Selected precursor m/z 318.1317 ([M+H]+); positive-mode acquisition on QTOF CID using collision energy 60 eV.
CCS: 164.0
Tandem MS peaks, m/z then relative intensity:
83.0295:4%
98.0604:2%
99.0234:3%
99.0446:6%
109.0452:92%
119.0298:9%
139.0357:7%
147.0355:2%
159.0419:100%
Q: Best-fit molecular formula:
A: C15H18F3NO3
Q: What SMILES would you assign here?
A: COC(=O)CC1CN(Cc2ccccc2C(F)(F)F)CCO1
